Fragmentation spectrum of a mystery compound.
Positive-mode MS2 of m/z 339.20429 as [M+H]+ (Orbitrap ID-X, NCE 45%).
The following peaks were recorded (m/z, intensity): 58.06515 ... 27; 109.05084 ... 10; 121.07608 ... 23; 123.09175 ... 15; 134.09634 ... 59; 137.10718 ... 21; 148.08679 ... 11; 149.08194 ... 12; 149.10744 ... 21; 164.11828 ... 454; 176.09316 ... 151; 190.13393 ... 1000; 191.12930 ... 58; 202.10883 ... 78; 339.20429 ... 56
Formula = C17H22N8
Groups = piperazine, pyrimidine
Smiles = c1nc2nc(C)cc(N3CCN(c4nc(C)nc(C)c4C)CC3)n2n1
Name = 2,4,5-trimethyl-6-(4-{5-methyl-[1,2,4]triazolo[1,5-a]pyrimidin-7-yl}piperazin-1-yl)pyrimidine
